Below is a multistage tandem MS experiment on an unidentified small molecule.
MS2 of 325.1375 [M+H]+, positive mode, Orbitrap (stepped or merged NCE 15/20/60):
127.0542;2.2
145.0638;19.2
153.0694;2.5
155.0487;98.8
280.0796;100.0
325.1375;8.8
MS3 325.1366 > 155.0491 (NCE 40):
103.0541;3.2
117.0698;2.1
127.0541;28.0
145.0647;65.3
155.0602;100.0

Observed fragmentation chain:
C19H21N2OS+ -(C8H14N2S)-> C11H7O+
Question: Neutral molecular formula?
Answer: C19H20N2OS
Question: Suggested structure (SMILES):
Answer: CN(C)C(CNC(=O)c1cccc2ccccc12)c1cccs1
